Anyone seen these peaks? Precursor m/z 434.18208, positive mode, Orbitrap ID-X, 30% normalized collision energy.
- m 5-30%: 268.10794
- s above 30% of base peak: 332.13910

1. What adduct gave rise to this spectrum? [M+H]+
2. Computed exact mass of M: 433.1750
3. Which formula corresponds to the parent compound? C23H23N5O4
4. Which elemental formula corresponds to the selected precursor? C23H24N5O4+
5. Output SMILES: c1(-c2cc(C(=O)NCC3CCCC34NC(=O)NC4=O)c3c(C)noc3n2)ccc(C)cc1
